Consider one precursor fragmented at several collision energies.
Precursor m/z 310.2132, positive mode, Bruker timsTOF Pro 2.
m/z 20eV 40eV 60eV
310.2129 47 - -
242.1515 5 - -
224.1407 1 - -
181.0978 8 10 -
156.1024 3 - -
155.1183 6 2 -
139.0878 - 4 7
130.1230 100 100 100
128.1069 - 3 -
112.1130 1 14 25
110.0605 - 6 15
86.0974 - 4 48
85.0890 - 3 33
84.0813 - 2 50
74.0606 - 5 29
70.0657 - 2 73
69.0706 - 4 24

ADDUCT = [M+H]+
FRAGMENTS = 130.1230 C7H16NO+; 112.1130 C7H14N+; 110.0605 C6H8NO+; 86.0974 C5H12N+; 85.0890 C5H11N+; 84.0813 C5H10N+; 74.0606 C3H8NO+; 70.0657 C4H8N+
FORMULA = C16H27N3O3
NAME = N-[3-(3,5-dimethyl-1,2-oxazol-4-yl)propyl]-2-ethyl-2-methylmorpholine-4-carboxamide
SMILES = CCC1(C)CN(C(=O)NCCCc2c(C)noc2C)CCO1
